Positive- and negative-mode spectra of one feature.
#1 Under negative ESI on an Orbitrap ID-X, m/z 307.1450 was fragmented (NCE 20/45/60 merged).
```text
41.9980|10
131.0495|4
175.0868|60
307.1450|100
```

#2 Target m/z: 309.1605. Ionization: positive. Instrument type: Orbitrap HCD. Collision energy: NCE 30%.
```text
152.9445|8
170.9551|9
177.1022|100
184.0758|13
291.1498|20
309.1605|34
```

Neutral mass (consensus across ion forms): 308.1523 from 307.1450 as [M-H]-; 308.1532 from 309.1605 as [M+H]+
1. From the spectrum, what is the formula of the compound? C19H20N2O2
2. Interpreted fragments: from the [M+H]+ precursor, 291.1498 C19H19N2O+, 184.0758 C12H10NO+, 177.1022 C10H13N2O+
3. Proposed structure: O=C(CCc1ccccc1)Nc1cccc(N2CCCC2=O)c1
